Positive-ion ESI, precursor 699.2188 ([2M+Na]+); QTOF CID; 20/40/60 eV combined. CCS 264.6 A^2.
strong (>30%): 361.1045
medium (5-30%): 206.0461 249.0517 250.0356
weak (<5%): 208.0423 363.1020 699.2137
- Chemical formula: C15H19ClN4O3
